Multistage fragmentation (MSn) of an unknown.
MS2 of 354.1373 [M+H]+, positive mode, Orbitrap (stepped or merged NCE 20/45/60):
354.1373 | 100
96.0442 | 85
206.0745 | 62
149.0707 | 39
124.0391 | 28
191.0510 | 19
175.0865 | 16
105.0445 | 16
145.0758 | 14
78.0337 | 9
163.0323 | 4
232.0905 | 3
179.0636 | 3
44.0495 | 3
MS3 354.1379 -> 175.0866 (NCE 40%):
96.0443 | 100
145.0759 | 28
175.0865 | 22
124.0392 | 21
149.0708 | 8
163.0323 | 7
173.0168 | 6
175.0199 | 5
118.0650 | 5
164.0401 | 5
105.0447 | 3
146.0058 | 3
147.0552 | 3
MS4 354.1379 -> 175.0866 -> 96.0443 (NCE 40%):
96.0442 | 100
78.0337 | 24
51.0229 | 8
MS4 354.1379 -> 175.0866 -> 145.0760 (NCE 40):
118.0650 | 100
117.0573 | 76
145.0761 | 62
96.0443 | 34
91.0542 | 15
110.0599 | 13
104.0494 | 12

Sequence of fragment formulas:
C18H20N5OS+ -(C8H9N3S)-> C10H11N2O+ -(C5H5N)-> C5H6NO+
C18H20N5OS+ -(C8H9N3S)-> C10H11N2O+ -(CH2O)-> C9H9N2+
1. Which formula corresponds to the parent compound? C18H19N5OS
2. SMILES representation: CCc1cc2c(N3CCN(C(=O)c4ccccn4)CC3)ncnc2s1
